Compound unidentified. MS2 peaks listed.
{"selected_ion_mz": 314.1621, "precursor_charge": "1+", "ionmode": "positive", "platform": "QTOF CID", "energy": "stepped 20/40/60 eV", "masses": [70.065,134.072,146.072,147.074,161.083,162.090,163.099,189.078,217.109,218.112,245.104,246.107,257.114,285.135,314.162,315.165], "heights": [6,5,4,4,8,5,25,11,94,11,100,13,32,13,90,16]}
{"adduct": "[M+H]+", "neutral_mass": "313.1539", "precursor_ion": "C16H20N5O2+", "fragments": "245.104 C12H13N4O2+; 217.109 C11H13N4O+; 163.099 C8H11N4+", "diagnostic_ions": "70.065 = pyrrolinium (proline/pyrrolidine immonium)", "formula": "C16H19N5O2", "rdbe": "10", "groups": "amide, lactam, pyridine, pyrazole", "smiles": "Cc1nn(C)c2ncc(NC(=O)C3CC(=O)N(C4CC4)C3)cc12", "name": "1-cyclopropyl-N-{1,3-dimethyl-1H-pyrazolo[3,4-b]pyridin-5-yl}-5-oxopyrrolidine-3-carboxamide"}
